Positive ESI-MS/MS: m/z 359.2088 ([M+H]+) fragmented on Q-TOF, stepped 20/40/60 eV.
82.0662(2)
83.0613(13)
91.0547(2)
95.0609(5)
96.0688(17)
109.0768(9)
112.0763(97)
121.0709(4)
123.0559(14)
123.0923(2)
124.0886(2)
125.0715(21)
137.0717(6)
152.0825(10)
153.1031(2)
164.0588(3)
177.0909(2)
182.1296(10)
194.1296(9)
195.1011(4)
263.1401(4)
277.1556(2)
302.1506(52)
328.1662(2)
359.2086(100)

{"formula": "C19H26N4O3", "fragments": "302.1506 C16H20N3O3+; 125.0715 C6H9N2O+; 123.0559 C6H7N2O+; 112.0763 C6H10NO+; 96.0688 C5H8N2+", "smiles": "Cc1ccc(OCC(=O)NCC2OCCN(C)C2c2cncn2C)cc1"}
